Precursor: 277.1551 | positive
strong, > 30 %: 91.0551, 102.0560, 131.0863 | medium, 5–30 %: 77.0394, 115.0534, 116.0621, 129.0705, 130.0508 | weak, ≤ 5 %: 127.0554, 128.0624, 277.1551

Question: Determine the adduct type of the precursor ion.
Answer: [M+H]+
Question: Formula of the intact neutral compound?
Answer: C15H20N2O3
Question: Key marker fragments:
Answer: 77.0394 = phenyl
Question: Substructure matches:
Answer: amide, methoxy, carbamate, benzene ring
Question: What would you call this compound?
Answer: methyl N-methyl-N-({[(1-phenylcyclopropyl)methyl]carbamoyl}methyl)carbamate
Question: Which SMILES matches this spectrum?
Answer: COC(=O)N(C)CC(=O)NCC1(c2ccccc2)CC1
Question: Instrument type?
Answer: Bruker timsTOF Pro 2
Question: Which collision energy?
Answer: 20/40/60 eV combined
Question: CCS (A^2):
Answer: 239.2
